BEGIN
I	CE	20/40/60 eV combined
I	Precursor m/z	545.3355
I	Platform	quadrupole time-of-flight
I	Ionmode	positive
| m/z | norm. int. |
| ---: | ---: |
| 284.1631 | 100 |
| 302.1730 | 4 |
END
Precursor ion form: [2M+Na]+. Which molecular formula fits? C16H23NO2.
